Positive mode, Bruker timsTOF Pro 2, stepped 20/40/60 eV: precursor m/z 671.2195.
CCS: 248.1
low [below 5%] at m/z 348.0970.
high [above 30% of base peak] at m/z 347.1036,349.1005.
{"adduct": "[2M+Na]+", "formula": "C15H18ClFN4O"}
